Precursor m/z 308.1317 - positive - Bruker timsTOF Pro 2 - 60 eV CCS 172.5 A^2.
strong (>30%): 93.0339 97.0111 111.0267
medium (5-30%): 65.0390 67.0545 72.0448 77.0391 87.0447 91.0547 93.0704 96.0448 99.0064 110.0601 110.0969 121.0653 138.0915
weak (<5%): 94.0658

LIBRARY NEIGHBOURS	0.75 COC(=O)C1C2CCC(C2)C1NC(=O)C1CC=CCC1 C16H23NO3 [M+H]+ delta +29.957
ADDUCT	[M+H]+
CANDIDATE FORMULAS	C10H20F3NO6 (+0.5 ppm), C16H21NO3S (+0.7 ppm), C12H20F2N3O2P (-5.5 ppm); 32 CHNOPSFCl formulas within 10 ppm
FORMULA	C16H21NO3S
FRAGMENTS	121.0653 C8H9O+, 111.0267 C6H7S+, 110.0601 C6H8NO+, 97.0111 C5H5S+, 93.0339 C6H5O+, 77.0391 C6H5+, 72.0448 C3H6NO+, 65.0390 C5H5+
RDBE	7
SMILES	COC(=O)C1C2CCC(C2)C1NC(=O)CCc1ccsc1
